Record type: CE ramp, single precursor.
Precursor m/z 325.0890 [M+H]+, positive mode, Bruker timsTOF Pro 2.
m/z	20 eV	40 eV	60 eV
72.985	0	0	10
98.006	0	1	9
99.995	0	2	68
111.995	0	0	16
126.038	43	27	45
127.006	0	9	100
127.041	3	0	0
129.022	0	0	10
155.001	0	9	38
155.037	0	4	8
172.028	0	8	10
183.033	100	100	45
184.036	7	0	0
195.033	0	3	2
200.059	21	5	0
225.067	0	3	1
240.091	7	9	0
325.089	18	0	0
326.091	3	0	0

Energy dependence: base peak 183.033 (C8H8ClN2O+) at low CE -> 127.006 (C5H4ClN2+) at high CE.
formula	C14H17ClN4OS
smiles	CCNc1ncc(C(=O)NC(C)(C)c2nccs2)cc1Cl
name	5-chloro-6-(ethylamino)-N-[2-(1,3-thiazol-2-yl)propan-2-yl]pyridine-3-carboxamide
